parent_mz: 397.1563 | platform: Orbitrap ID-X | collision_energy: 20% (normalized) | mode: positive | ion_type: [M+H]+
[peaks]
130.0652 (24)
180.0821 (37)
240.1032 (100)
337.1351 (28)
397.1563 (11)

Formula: C22H21FN2O4
Smiles: C1(Oc2ccccc2F)CC(C(=O)OC)N(C(=O)Cc2c[nH]c3ccccc23)C1
